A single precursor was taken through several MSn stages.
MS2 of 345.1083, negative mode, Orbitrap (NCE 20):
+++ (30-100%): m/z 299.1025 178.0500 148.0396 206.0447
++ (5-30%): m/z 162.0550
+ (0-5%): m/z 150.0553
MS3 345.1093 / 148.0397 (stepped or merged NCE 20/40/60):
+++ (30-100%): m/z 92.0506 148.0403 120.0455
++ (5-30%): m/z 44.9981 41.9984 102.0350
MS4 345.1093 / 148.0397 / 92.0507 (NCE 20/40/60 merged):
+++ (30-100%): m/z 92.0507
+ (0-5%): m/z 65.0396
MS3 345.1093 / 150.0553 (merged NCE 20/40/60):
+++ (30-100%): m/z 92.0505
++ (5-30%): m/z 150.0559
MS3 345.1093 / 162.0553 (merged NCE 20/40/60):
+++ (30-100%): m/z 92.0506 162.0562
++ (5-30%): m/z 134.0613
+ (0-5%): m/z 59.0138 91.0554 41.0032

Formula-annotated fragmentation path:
C17H17N2O6-, minus C9H11NO4 gives C8H6NO2-, minus C2O2 gives C6H6N-
C17H17N2O6-, minus C9H9NO4 gives C8H8NO2-
C17H17N2O6-, minus C8H9NO4 gives C9H8NO2-
{"adduct": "[M+HCOO]-", "formula": "C16H16N2O4", "smiles": "O=C(Nc1ccccc1)C(O)C(O)C(=O)Nc1ccccc1"}
